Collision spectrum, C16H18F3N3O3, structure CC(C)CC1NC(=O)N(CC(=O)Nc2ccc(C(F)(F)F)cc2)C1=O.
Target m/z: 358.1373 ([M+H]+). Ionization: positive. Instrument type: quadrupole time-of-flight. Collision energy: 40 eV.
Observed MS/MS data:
m/z (Th) | 141.1026 | 85.0398 | 98.0965 | 112.0759 | 169.0977 | 99.0554 | 83.0491
Intensity | 100 | 29 | 14 | 4 | 4 | 4 | 2
label | C7H13N2O+ | C3H5N2O+ | C6H12N+ | C6H10NO+ | C8H13N2O2+ | C4H7N2O+ | C5H7O+
Ion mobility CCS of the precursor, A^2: 188.9
